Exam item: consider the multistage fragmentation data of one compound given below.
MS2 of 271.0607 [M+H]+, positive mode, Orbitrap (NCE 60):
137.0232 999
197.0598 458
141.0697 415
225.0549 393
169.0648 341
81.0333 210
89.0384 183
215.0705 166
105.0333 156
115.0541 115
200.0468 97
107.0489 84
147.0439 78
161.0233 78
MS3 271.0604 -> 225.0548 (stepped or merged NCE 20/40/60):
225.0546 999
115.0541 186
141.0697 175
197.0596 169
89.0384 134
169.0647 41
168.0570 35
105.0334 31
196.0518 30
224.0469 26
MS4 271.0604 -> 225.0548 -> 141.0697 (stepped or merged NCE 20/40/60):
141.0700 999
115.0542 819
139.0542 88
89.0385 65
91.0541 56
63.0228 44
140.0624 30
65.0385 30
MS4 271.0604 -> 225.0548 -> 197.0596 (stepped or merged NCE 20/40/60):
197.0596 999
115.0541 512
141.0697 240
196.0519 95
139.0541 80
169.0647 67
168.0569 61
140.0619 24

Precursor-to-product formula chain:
C15H11O5+ -(CH2O2)-> C14H9O3+ -(CO)-> C13H9O2+
Based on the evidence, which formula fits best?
C15H10O5
Candidate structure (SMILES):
O=C1C(=Cc2ccc(O)c(O)c2)Oc2cc(O)ccc21
Proper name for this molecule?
Sulfuretin
Organism(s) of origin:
Toxicodendron vernicifluum, Dalbergia odorifera and 8 more
